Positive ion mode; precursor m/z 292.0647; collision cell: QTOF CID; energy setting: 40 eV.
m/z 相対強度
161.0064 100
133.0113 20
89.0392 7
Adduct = [M+H]+
Formula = C14H13NO4S
Fragments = 161.0064 C9H5OS+; 133.0113 C8H5S+
Smiles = O=C(O)C1CN(C(=O)c2csc3ccccc23)CCO1
